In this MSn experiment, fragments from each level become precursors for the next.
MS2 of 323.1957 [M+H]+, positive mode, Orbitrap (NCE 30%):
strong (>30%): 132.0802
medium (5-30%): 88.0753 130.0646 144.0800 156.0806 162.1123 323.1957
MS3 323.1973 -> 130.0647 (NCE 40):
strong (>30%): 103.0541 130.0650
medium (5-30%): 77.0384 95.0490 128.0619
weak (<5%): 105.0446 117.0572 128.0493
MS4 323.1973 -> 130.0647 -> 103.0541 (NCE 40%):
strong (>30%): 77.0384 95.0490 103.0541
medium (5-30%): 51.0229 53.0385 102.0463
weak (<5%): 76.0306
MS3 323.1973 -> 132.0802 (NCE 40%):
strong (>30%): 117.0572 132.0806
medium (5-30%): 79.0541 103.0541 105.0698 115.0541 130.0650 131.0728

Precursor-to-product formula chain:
C17H27N2O4+ -(C8H19NO4)-> C9H8N+ -(CHN)-> C8H7+
C17H27N2O4+ -(C8H17NO4)-> C9H10N+
Question: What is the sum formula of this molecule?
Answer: C17H26N2O4
Question: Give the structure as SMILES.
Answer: COCC(O)CN(CCO)CC(O)Cn1ccc2ccccc21
Question: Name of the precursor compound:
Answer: 1-[(2-HYDROXY-3-METHOXYPROPYL)(2-HYDROXYETHYL)AMINO]-3-(1H-INDOL-1-YL)PROPAN-2-OL
